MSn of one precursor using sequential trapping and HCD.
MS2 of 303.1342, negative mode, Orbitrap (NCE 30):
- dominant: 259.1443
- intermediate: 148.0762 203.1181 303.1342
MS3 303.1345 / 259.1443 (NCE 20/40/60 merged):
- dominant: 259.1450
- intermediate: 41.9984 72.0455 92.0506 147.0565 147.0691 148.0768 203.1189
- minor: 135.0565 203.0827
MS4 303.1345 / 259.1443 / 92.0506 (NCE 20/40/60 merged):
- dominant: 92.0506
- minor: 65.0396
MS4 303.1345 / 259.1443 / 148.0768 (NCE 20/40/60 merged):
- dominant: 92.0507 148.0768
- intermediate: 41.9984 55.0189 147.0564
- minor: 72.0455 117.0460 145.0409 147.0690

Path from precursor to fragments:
C16H19N2O4-, minus CO2 gives C15H19N2O2-, minus C9H13NO2 gives C6H6N-
C16H19N2O4-, minus CO2 gives C15H19N2O2-, minus C6H9NO gives C9H10NO-
How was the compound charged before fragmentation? [M-H]-
So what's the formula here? C16H20N2O4
Any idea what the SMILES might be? CCC(=O)Nc1cccc(C(=O)N2CCCC(C(=O)O)C2)c1
